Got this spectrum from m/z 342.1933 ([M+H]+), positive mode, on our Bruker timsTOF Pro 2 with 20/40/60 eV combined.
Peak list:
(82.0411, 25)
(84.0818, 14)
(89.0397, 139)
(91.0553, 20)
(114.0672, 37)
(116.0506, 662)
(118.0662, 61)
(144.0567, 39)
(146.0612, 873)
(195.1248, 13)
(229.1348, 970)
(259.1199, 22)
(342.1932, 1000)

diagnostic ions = 91.0553 = benzyl/tropylium
formula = C18H23N5O2
groups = methoxy, tertiary amine, nitrile, benzene ring, piperidine
smiles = COCc1n[nH]c(C2CCCCN2Cc2cc(C#N)ccc2OC)n1
